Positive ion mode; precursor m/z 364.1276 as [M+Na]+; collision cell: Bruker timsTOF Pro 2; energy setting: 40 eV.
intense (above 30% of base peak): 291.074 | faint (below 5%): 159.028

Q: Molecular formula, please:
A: C18H19N3O4
Q: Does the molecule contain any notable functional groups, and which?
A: ester; amide; methoxy; benzene ring; pyridine
Q: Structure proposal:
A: C(=O)(NC(C(=O)N(C)C)c1ccccc1)c1cccc(C(=O)OC)n1
